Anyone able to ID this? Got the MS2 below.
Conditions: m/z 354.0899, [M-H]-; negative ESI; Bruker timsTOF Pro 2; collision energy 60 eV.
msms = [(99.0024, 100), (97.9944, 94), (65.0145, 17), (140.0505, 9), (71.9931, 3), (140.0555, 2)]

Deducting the [M-H]- adduct from the precursor gives 354.0899 + 1.0073 = 355.0972 Da.
Accurate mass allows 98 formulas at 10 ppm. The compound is C16H16F3N3OS (+1.6 ppm, 9 rings plus double bonds).
Breaking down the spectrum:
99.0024 C3H3N2S-, loss of C13H12F3NO
97.9944 C3H2N2S-, loss of C13H13F3NO
Answer: C16H16F3N3OS, O=C(CN(Cc1ccc(C(F)(F)F)cc1)C1CC1)Nc1nccs1
